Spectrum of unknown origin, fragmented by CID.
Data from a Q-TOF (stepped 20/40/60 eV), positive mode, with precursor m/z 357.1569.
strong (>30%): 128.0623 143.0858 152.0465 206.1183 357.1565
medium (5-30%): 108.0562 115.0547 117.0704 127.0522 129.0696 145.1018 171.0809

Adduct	[M+H]+
Formula	C18H20N4O4
Smiles	COc1nccc(NC(=O)N2CCC(c3ccccc3C(=O)O)CC2)n1
